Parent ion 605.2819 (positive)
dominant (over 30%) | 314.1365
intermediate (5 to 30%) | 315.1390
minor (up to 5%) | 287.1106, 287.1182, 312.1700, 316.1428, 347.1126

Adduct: [2M+Na]+
Neutral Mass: 291.1471
Formula: C16H21NO4
Precursor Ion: C32H42N2NaO8+
Instrument: Bruker timsTOF Pro 2
Collision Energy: 20 eV
Ccs: 241.1
